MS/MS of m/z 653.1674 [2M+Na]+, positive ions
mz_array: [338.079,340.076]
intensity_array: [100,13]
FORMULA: C15H14ClN5O
PRECURSOR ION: C30H28Cl2N10NaO2+
INSTRUMENT: Bruker timsTOF Pro 2
COLLISION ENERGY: 20 eV
CCS: 238.1
